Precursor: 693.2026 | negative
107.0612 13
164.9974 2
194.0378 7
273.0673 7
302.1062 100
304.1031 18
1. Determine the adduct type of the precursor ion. [2M-H]-
2. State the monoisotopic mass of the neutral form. 347.1037
3. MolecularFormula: C17H18ClN3O3
4. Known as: 2-(4-chlorophenyl)-2-[(1-cyclopropyl-1H-pyrazol-4-yl)formamido]butanoic acid
5. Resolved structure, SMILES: CCC(NC(=O)c1cnn(C2CC2)c1)(C(=O)O)c1ccc(Cl)cc1
6. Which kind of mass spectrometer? Bruker timsTOF Pro 2
7. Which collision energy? 60 eV
8. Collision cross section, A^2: 258.7
